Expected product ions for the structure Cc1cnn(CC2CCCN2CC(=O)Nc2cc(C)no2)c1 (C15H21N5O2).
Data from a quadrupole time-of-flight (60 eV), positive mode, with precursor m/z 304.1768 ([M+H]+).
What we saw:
68.050|5 C4H6N+
69.071|6 C5H9+
77.039|4 C6H5+
79.055|4 C6H7+
80.050|7 C5H6N+
81.045|5 C4H5N2+
81.058|6 C5H7N+
82.029|15 C4H4NO+
82.066|8 C5H8N+
84.081|7 C5H10N+
94.065|7 C6H8N+
95.061|5 C5H7N2+
96.081|100 C6H10N+
111.056|3 C5H7N2O+
124.076|14 C7H10NO+
CCS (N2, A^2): 175.5
